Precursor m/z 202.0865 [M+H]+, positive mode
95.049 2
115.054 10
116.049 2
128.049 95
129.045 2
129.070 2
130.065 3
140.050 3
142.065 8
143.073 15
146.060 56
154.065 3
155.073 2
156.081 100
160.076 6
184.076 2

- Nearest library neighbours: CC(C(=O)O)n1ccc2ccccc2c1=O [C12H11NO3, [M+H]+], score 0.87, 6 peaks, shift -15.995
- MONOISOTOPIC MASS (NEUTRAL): 201.0790
- What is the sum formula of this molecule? C12H11NO2
- Deduced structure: O=C(O)CCc1ccc2ccccc2n1
- What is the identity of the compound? 2-quinolinepropanoic acid
- Which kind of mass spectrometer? Orbitrap ID-X
- Energy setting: 60% (normalized)
